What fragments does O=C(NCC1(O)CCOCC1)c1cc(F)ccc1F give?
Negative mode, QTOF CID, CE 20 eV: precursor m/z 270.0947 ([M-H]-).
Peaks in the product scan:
mz,intensity
93.0148,120
113.0210,633
156.0672,699
250.0879,129
270.0951,999
CCS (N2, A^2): 158.9
